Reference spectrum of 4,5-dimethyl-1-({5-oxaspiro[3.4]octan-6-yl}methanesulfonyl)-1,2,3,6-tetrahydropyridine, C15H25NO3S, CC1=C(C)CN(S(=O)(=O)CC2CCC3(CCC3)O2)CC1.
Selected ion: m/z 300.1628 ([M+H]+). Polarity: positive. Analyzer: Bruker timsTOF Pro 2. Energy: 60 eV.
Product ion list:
MAJOR, over 30%	77.0395, 79.0553, 91.0551
MODERATE, 5 to 30%	81.0708, 93.0707, 95.0864, 96.0815, 105.0708
